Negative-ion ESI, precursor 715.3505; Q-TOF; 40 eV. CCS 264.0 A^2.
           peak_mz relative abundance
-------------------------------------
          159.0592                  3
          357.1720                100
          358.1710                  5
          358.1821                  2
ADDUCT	[2M-H]-
NEUTRAL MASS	358.1794
PRECURSOR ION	C44H43N8O2-
FRAGMENTS	357.1720 C22H21N4O-
FORMULA	C22H22N4O
RDBE	14
GROUPS	amide, nitrile, benzene ring, piperidine, imidazole
SMILES	Cc1cc(C#N)ccc1C(=O)N1CCC(Cc2nc3ccccc3[nH]2)CC1
NAME	4-{4-[(1H-1,3-benzodiazol-2-yl)methyl]piperidine-1-carbonyl}-3-methylbenzonitrile
